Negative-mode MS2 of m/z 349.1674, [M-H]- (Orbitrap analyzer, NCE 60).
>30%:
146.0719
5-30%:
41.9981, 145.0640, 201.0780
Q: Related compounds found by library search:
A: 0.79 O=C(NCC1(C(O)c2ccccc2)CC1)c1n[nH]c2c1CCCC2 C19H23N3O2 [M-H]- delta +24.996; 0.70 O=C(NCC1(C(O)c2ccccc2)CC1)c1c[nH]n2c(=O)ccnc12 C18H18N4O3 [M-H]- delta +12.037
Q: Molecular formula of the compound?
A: C20H22N4O2
Q: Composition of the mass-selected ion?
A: C20H21N4O2-
Q: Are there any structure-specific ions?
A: 41.9981 = cyanate
Q: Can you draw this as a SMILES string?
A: c1ccc(C2(CO)CCN(C(=O)c3cc(C)nc4n[nH]c(C)c34)C2)cc1
